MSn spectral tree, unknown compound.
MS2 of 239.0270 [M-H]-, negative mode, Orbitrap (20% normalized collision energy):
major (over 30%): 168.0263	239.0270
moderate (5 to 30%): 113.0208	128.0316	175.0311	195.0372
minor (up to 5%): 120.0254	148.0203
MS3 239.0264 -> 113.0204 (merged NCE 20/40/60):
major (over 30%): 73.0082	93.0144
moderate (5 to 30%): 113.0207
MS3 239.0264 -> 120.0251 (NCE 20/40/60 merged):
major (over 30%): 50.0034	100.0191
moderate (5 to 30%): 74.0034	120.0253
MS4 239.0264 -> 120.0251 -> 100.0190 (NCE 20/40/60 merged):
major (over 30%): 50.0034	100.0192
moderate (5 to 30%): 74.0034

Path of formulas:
C10H5F2N2O3- -(C4H2N2O3)-> C6H3F2-
1. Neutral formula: C10H6F2N2O3
2. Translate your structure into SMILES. O=C(O)c1nn(-c2ccc(F)cc2F)cc1O
3. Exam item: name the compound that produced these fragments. 1-(2,4-difluorophenyl)-4-hydroxy-1H-pyrazole-3-carboxylic acid
